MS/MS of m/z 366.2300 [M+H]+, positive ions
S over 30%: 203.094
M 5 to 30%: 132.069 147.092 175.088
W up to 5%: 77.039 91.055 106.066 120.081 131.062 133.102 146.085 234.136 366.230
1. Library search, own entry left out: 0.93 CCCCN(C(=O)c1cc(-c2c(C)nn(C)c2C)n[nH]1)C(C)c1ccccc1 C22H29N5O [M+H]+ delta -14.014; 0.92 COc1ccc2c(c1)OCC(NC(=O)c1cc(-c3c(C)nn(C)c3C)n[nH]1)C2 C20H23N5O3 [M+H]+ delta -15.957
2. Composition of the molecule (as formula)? C21H27N5O
3. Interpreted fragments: 203.094 C10H11N4O+
4. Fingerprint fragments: 91.055 = benzyl/tropylium
5. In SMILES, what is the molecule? Cc1nn(C)c(C)c1-c1cc(C(=O)N(C)C(c2ccccc2)C(C)C)[nH]n1
6. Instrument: Bruker timsTOF Pro 2
7. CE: 40 eV
8. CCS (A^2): 202.3
